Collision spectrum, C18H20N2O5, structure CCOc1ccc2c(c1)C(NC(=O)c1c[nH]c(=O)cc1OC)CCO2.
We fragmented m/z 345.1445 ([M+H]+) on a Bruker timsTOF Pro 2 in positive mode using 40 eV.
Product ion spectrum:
FAINT (<5%): 94.029, 124.040, 126.055. MODERATE (5-30%): 108.045, 119.025, 121.065, 149.060, 151.051, 152.035, 177.091. INTENSE (>30%): 137.035, 169.061.
Collision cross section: 190.6
